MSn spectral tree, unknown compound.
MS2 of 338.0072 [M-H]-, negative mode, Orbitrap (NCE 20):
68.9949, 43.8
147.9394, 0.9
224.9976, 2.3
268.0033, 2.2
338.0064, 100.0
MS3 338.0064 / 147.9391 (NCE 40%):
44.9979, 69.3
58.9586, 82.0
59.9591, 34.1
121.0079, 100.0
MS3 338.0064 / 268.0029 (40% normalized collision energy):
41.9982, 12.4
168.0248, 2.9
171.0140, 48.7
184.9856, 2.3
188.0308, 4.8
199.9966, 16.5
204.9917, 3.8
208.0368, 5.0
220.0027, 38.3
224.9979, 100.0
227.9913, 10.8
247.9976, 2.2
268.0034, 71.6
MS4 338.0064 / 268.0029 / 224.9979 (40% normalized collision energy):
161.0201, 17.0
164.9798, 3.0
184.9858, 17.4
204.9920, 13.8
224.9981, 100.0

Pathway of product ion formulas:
C13H6F6NOS-, minus CHF3 gives C12H5F3NOS-, minus CHNO gives C11H4F3S-
Determine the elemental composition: C13H7F6NOS
Write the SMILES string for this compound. O=C(Nc1ccc(-c2ccccc2C(F)(F)F)s1)C(F)(F)F
Name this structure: 2,2,2-trifluoro-N-{5-[2-(trifluoromethyl)phenyl]-2-thienyl}acetamide
